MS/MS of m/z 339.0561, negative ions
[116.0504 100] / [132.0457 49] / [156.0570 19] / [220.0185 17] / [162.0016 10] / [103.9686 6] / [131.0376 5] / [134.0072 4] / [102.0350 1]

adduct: [M-H]-
candidate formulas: C16H12N4O3S (+1.1 ppm), C12H21Cl2F3OS (-2.5 ppm), C11H18FN2O5PS (-7.1 ppm), C12H14F2O9 (+8.2 ppm); 117 CHNOPSFCl formulas within 10 ppm
formula: C16H12N4O3S
fragments: 220.0185 C9H6N3O2S-; 162.0016 C8H4NOS-; 134.0072 C7H4NS-; 116.0504 C8H6N-
groups: nitrile; sulfonamide; benzene ring
smiles: o1c(NS(=O)(=O)c2ccc(C#N)cc2C)nnc1-c1ccccc1
instrument: Bruker timsTOF Pro 2
collision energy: 60 eV
ccs: 177.4
